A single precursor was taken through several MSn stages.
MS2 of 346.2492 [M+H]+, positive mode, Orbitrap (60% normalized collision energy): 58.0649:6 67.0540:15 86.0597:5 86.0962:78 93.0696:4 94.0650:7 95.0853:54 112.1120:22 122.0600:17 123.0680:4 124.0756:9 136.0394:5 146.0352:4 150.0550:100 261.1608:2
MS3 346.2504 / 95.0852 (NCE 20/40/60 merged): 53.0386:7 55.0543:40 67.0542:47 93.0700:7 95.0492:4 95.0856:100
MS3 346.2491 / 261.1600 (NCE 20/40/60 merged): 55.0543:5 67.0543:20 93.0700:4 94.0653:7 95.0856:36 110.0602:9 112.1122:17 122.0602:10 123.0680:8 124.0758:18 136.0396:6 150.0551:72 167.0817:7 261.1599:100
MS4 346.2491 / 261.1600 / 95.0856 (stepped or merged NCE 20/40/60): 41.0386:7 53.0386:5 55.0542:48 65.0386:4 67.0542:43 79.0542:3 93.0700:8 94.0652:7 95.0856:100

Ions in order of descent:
C20H32N3O2+, minus C13H21N3O2 gives C7H11+
C20H32N3O2+, minus C5H11N gives C15H21N2O2+, minus C8H10N2O2 gives C7H11+
Based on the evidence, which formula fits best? C20H31N3O2
Please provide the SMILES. COc1ccc(CC(=O)NCC2(N3CCCCC3)CCCCC2)nc1
